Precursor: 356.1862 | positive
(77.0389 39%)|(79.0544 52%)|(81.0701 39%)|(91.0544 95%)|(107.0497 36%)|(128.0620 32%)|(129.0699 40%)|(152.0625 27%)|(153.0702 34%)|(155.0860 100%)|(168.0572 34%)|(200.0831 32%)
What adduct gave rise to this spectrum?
[M+H]+
Q: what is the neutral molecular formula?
C21H25NO4
What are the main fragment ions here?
155.0860 C12H11+; 91.0544 C7H7+; 81.0701 C6H9+; 79.0544 C6H7+; 77.0389 C6H5+
Substructure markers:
77.0389 = phenyl
Proposed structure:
Cc1ccc(Oc2ccc(OCC(=O)NC3CCC(O)CC3)cc2)cc1
Which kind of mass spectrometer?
Bruker timsTOF Pro 2
Energy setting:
60 eV
CCS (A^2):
203.2
